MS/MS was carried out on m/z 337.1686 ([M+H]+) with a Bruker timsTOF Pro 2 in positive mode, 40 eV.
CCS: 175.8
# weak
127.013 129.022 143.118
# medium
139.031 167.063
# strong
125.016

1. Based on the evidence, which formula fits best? C18H25ClN2O2
2. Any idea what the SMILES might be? CN1CCOC2CN(C(=O)C(C)(C)Cc3cccc(Cl)c3)CC21
